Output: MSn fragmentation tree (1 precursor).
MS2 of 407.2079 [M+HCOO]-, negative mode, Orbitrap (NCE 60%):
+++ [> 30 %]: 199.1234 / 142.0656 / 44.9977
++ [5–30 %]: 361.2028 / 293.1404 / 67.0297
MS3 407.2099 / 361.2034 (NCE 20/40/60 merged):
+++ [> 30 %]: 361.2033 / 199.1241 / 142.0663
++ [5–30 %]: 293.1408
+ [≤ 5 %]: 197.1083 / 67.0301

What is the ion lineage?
C23H27N4O3-, minus CH2O2 gives C22H25N4O-
1. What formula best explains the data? C22H26N4O
2. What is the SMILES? O=C(c1ccnn1C1CCCC1)N1CCC(c2c[nH]c3ccccc23)CC1
